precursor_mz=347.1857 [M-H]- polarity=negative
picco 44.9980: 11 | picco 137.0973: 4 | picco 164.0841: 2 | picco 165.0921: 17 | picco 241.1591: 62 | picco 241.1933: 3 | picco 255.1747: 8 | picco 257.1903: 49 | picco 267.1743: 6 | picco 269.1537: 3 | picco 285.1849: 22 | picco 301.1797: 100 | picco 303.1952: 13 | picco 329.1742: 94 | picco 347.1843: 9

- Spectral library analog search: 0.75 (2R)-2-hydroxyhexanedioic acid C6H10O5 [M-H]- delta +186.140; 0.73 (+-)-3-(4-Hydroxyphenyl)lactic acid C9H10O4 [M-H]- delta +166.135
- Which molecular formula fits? C20H28O5
- IHD? 7
- Which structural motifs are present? carboxylic acid, lactone, alcohol
- Proposed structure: C1CC(C2(C)CCCC3(C)C(=O)OC(O)C32)C2(C(=O)O)CC(=C)C1C2
- Instrument: Orbitrap ID-X
- Collision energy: 45% (normalized)
